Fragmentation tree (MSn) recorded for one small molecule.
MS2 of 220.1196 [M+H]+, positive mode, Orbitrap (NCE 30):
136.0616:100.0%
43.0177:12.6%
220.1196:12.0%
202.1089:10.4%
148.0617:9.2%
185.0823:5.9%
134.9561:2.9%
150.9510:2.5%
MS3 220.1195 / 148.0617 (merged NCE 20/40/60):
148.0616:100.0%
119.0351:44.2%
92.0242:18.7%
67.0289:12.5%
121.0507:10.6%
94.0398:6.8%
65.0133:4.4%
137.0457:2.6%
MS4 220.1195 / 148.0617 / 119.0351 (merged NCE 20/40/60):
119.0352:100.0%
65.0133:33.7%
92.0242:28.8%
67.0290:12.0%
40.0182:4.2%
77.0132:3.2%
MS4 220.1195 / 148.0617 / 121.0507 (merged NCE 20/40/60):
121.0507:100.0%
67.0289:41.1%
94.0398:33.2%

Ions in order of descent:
C10H14N5O+, minus C4H8O gives C6H6N5+, minus CH3N gives C5H3N4+
C10H14N5O+, minus C4H8O gives C6H6N5+, minus CHN gives C5H5N4+
Question: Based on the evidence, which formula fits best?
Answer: C10H13N5O
Question: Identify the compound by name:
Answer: trans-Zeatin
Question: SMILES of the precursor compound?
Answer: CC(=CCNc1ncnc2nc[nH]c12)CO
